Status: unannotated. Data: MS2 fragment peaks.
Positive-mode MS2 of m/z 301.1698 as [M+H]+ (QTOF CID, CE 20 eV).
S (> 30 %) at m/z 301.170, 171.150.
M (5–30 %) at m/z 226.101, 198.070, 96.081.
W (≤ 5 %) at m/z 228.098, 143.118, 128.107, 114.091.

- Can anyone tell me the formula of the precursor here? C13H25N4O2S+
- Can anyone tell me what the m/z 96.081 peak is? C6H10N+
- Mass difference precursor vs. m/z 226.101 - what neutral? C3H9NO
- Molecular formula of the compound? C13H24N4O2S
- double_bond_equivalents: 4
- Please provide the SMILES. CCOc1nnc(CN2CCC(N(C)CCO)C2C)s1
